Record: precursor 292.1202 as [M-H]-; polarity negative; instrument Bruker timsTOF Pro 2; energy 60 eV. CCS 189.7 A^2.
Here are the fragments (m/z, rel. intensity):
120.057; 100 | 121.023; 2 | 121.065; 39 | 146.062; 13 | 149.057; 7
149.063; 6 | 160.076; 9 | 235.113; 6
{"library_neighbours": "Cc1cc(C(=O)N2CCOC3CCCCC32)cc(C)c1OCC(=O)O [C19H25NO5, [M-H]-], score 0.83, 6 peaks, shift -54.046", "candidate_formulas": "C16H23NS2 (+1.0 ppm), C15H19NO5 (+3.9 ppm), C10H20ClN5O3 (+6.9 ppm); 23 CHNOPSFCl formulas within 10 ppm", "formula": "C15H19NO5", "groups": "carboxylic acid, amide, benzene ring, morpholine", "smiles": "C1CN(C(=O)c2cc(C)c(OCC(=O)O)c(C)c2)CCO1"}
